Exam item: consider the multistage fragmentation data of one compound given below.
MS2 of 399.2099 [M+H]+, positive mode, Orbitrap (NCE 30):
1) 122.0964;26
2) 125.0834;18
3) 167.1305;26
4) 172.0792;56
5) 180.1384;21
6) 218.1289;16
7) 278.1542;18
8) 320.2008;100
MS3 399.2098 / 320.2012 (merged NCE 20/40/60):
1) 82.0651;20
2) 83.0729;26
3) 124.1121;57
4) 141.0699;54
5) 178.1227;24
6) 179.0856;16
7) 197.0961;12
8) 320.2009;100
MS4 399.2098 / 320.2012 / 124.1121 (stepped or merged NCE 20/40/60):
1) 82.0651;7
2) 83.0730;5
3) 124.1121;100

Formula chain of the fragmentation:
C23H31N2O2S+, minus CH5NOS gives C22H26NO+, minus C14H12O gives C8H14N+
Q: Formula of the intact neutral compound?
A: C23H30N2O2S
Q: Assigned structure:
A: CN=S1(=O)CCCC2(CCCN2C(=O)CCCc2ccc3ccccc3c2)C1
